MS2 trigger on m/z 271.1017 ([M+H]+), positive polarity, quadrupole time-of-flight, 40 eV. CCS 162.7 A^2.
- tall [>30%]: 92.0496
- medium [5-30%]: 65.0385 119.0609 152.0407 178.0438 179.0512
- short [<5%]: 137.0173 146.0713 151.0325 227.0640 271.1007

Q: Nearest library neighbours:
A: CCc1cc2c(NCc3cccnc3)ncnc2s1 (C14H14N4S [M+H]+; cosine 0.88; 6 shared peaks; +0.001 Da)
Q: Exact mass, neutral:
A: 270.0939
Q: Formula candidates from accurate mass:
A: C14H14N4S (+1.9 ppm), C11H15FN4OS (-2.4 ppm), C13H19ClN2S (-4.9 ppm), C8H16F2N4O2S (-6.6 ppm), C6H10F4N8 (-7.5 ppm); 26 CHNOPSFCl formulas within 10 ppm
Q: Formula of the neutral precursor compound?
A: C14H14N4S
Q: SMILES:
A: Cc1sc2ncnc(NCc3cccnc3)c2c1C
